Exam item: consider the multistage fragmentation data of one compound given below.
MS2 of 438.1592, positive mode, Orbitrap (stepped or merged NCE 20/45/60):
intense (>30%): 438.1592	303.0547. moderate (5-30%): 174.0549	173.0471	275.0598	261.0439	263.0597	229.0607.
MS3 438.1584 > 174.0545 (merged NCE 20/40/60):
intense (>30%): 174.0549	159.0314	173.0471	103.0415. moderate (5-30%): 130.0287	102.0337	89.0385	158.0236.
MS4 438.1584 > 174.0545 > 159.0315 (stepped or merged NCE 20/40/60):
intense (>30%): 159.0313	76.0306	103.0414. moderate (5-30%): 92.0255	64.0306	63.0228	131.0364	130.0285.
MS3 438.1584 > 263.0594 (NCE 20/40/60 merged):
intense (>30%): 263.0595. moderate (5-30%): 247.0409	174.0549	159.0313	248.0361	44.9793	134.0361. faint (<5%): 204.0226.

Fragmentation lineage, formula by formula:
C22H24N5O3S+ -(C11H13NO)-> C11H11N4O2S+
adduct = [M+H]+
formula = C22H23N5O3S
name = 2-{[4-amino-5-(7-methoxy-1-benzofuran-2-yl)-4H-1,2,4-triazol-3-yl]sulfanyl}-N-[2-(propan-2-yl)phenyl]acetamide
smiles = c1ccc(C(C)C)c(NC(=O)CSc2nnc(-c3cc4cccc(OC)c4o3)n2N)c1
